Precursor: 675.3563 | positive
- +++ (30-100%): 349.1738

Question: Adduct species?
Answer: [2M+Na]+
Question: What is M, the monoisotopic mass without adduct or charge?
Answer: 326.1842
Question: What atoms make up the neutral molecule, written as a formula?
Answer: C16H26N2O5
Question: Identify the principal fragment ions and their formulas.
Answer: 349.1738 C16H26N2NaO5+
Question: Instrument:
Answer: Bruker timsTOF Pro 2
Question: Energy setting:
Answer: 40 eV
Question: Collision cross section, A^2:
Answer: 238.9
